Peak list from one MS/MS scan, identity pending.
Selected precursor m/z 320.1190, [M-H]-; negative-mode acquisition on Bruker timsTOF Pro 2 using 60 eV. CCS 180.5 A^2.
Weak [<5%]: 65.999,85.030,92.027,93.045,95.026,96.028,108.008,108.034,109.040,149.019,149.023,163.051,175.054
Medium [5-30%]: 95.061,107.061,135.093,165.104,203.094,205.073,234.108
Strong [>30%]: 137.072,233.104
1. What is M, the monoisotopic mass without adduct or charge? 321.1259
2. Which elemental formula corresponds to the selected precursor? C14H18N5O2S-
3. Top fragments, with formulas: 165.104 C9H13N2O-; 137.072 C7H9N2O-; 135.093 C8H11N2-; 107.061 C6H7N2-; 95.061 C5H7N2-; 85.030 C4H5O2-
4. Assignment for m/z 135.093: C8H11N2-
5. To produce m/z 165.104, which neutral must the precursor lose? C5H5N3OS
6. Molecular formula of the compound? C14H19N5O2S
7. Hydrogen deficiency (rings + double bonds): 8
8. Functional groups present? amide, pyrazole
9. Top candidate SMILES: CCc1nnc(NC(=O)C2CCOC2c2cnn(CC)c2)s1
